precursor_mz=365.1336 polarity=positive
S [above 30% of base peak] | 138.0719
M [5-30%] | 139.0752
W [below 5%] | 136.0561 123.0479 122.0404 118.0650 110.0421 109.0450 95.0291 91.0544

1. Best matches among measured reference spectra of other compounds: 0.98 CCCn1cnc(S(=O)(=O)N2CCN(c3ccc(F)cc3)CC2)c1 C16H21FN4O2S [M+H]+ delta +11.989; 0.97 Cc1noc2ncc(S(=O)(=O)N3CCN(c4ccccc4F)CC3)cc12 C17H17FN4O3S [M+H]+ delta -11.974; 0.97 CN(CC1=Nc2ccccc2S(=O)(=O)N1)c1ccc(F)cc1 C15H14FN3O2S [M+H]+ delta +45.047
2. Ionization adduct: [M+H]+
3. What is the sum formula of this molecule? C18H21FN2O3S
4. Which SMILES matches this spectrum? COc1ccc(C)cc1S(=O)(=O)N1CCN(c2ccc(F)cc2)CC1
5. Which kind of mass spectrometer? Bruker timsTOF Pro 2
6. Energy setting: 60 eV
7. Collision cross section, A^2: 182.7
